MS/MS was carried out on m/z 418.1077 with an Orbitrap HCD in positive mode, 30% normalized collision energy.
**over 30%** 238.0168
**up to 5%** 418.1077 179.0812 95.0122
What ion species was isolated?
[M+H]+
Formula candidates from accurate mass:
C10H18F6N5O4P (+0.9 ppm), C19H19N3O6S (+2.3 ppm), C17H21F2N3O3S2 (+2.8 ppm), C18H22Cl2FN3O3 (-4.3 ppm); 110 CHNOPSFCl formulas within 5 ppm
Identify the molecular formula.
C19H19N3O6S
Formula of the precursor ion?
C19H20N3O6S+
Annotated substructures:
amide, lactam, sulfonamide, benzene ring, piperazine, furan
Report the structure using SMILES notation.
O=C(c1cccc(N2C(=O)CCS2(=O)=O)c1)N1CCN(C(=O)c2ccco2)CC1
